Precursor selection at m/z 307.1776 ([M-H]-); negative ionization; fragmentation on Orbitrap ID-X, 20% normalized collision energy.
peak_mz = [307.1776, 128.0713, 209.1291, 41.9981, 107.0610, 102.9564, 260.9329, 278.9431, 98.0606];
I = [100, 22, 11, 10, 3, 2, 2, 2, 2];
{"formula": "C15H24N4O3", "smiles": "n1nc(C2CCOCC2)oc1C1CCCCN1C(=O)NCC"}
